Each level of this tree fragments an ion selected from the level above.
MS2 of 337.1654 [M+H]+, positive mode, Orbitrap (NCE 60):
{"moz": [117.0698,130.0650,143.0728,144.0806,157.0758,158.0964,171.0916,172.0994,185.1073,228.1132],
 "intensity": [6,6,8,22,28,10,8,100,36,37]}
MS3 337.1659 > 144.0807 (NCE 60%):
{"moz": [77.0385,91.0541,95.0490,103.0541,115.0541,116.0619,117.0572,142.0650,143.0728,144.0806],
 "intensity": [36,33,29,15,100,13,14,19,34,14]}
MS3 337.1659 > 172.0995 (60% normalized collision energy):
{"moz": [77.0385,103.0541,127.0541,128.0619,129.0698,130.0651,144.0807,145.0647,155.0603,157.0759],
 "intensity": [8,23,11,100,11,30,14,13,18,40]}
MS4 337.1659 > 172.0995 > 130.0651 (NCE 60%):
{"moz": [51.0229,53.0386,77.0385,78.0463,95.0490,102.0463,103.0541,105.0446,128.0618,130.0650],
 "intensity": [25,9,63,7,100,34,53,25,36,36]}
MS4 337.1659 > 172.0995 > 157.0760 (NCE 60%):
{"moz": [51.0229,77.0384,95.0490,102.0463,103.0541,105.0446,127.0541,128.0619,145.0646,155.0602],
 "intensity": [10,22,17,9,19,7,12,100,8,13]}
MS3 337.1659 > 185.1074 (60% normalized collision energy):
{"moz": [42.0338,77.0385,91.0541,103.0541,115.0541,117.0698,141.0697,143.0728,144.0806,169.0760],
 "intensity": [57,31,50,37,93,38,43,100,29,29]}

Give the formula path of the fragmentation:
C19H21N4O2+ -(C8H9N2O2)-> C11H12N2+ -(C2H4N)-> C9H8N+
C19H21N4O2+ -(C8H9N2O2)-> C11H12N2+ -(CH3)-> C10H9N2+
C19H21N4O2+ -(C7H8N2O2)-> C12H13N2+
formula	C19H20N4O2
smiles	Cn1nccc1-c1ccc(CCNC(=O)c2cc(C3CC3)on2)cc1
